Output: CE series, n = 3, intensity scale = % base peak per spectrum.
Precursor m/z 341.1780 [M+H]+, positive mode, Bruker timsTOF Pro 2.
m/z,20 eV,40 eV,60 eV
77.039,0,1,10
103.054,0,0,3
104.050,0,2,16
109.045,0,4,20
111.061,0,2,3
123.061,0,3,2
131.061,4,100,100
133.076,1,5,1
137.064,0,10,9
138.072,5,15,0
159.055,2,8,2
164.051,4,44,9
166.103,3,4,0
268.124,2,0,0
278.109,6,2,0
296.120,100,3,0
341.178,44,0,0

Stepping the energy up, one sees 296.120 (C17H15FN3O+) lose its lead to 131.061 (C8H7N2+).
1. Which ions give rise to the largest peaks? 296.120 C17H15FN3O+; 164.051 C9H7FNO+; 138.072 C8H9FN+; 131.061 C8H7N2+; 109.045 C7H6F+; 104.050 C7H6N+
2. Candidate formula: C19H21FN4O
3. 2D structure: CN(C)Cc1ccc(CNC(=O)Cc2n[nH]c3ccccc23)cc1F
